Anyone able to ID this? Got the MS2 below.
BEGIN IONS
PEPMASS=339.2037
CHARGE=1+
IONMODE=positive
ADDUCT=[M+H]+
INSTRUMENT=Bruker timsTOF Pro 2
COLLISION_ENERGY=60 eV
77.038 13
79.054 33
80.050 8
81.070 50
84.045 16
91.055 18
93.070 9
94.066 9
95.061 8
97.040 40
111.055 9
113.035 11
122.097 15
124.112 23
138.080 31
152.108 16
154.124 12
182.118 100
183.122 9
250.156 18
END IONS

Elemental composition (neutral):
C16H26N4O4
Which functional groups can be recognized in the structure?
amide, tertiary amine, morpholine
Structural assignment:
Cc1nn(CC(=O)N2CC3(CCCC3)OCC2CN(C)C)c(=O)o1
